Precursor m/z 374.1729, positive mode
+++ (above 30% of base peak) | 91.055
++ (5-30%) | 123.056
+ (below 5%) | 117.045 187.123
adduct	[M+H]+
formula	C20H19N7O
diagnostic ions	91.055 = benzyl/tropylium
name	1-benzyl-3,5-dimethyl-N-[3-(1H-1,2,3,4-tetrazol-1-yl)phenyl]-1H-pyrazole-4-carboxamide
smiles	c1cccc(Cn2nc(C)c(C(=O)Nc3cccc(-n4cnnn4)c3)c2C)c1
instrument	Bruker timsTOF Pro 2
collision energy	40 eV
ccs	186.1
